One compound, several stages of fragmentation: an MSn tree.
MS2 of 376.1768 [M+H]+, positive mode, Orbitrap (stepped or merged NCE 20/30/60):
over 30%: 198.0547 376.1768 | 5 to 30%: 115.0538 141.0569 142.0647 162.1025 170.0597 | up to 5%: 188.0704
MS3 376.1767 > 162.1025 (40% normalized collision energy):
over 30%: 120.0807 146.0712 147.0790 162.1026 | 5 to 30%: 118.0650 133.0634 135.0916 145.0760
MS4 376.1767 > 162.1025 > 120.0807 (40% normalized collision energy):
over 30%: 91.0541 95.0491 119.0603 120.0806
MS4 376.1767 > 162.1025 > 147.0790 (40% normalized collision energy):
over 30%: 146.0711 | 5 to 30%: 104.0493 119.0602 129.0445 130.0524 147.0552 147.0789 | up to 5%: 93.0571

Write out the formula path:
C21H22N5O2+ -(C12H10N2O2)-> C9H12N3+ -(CH2N2)-> C8H10N+
C21H22N5O2+ -(C12H10N2O2)-> C9H12N3+ -(CH3)-> C8H9N3+
From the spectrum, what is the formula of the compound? C21H21N5O2
Molecular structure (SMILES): Nc1nccc(C2CCCN(C(=O)c3ccc(Oc4cccnc4)cc3)C2)n1
